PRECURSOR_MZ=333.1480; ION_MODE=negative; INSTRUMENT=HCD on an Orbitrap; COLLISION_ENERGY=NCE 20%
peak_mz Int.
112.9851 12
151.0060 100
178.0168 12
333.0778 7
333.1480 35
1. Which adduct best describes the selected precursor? [M-H]-
2. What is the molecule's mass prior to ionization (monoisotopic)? 334.1560
3. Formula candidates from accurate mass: C17H31ClS2 (-0.9 ppm), C17H23ClN4O (-2.3 ppm), C10H19F5N6O (+3.7 ppm), C20H24F2S (-4.2 ppm); 24 CHNOPSFCl formulas within 5 ppm
4. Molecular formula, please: C17H23ClN4O
5. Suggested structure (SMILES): c1nncn1-c1ccc(Cl)c(C(=O)NC(C)(C)CC(C)(C)C)c1
